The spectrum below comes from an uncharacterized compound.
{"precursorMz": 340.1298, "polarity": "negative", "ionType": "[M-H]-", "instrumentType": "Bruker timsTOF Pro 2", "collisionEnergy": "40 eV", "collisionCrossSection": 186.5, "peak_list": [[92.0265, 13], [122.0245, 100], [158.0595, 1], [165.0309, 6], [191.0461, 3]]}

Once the [M-H]- adduct is accounted for, M = 340.1298 + 1.0073 = 341.1371 Da.
Even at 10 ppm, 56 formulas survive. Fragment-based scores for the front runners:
C13H20ClN7O2 +1.1 ppm, 100%
C18H19N3O4 -1.4 ppm, 100%
C14H15N9O2 +6.5 ppm, 100%
Peak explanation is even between C18H19N3O4 and C14H15N9O2. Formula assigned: C18H19N3O4 (-1.4 ppm, RDBE 11).
Fragments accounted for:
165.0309 C7H5N2O3-, loss of C11H13NO
122.0245 C6H4NO2-, loss of C12H14N2O2
Substructures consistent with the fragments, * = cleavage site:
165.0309 *NC(=O)c1ccc([N+](=O)[O-])cc1
122.0245 *c1ccc([N+](=O)[O-])cc1
The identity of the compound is O=C(NC1CCN(c2ccccc2OC)C1)c1ccc([N+](=O)[O-])cc1, formula C18H19N3O4.
